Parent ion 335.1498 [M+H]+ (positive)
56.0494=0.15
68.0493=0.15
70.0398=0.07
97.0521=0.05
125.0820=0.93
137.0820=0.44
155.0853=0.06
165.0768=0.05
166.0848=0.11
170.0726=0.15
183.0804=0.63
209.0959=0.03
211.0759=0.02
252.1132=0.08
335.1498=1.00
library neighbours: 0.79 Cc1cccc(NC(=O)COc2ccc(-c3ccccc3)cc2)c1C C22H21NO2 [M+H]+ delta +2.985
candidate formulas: C19H18N4O2 (-1.4 ppm), C18H22O6 (+2.6 ppm), C12H15FN10O (+3.3 ppm); 29 CHNOPSFCl formulas within 5 ppm
formula: C19H18N4O2
fragments: 183.0804 C13H11O+; 170.0726 C12H10O+; 166.0848 C7H10N4O+; 137.0820 C6H9N4+; 125.0820 C5H9N4+; 70.0398 C2H4N3+; 68.0493 C4H6N+; 56.0494 C3H6N+
smiles: O=C(COc1ccc(-c2ccccc2)cc1)N1CC(n2nccn2)C1
name: 2-{[1,1'-biphenyl]-4-yloxy}-1-[3-(2H-1,2,3-triazol-2-yl)azetidin-1-yl]ethan-1-one
instrument: Orbitrap ID-X
collision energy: NCE 20%
